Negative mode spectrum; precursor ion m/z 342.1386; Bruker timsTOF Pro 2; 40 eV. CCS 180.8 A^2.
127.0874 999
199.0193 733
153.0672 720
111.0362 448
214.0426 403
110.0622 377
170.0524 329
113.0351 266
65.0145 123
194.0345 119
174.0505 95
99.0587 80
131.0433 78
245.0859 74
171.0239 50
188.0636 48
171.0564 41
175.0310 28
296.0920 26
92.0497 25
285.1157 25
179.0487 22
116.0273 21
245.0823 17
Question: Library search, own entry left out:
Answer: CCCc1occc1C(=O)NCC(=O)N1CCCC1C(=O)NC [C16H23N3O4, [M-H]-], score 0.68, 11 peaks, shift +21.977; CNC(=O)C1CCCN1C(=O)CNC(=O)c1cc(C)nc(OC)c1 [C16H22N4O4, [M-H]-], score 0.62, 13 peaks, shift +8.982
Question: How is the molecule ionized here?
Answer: [M-H]-
Question: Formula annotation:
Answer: C14H19F2N5O3
Question: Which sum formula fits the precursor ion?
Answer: C14H18F2N5O3-
Question: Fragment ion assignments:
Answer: 245.0859 C9H11F2N4O2-; 170.0524 C7H6F2N3-; 153.0672 C7H9N2O2-; 131.0433 C5H5F2N2-; 127.0874 C6H11N2O-; 113.0351 C4H5N2O2-; 111.0362 C5H4FN2-; 65.0145 C3HN2-
Question: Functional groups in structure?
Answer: amide; pyrrolidine; pyrazole
Question: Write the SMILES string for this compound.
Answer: CNC(=O)C1CCCN1C(=O)CNC(=O)c1cc(C(F)F)n(C)n1
Question: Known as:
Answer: 5-(difluoromethyl)-1-methyl-N-{2-[2-(methylcarbamoyl)pyrrolidin-1-yl]-2-oxoethyl}-1H-pyrazole-3-carboxamide
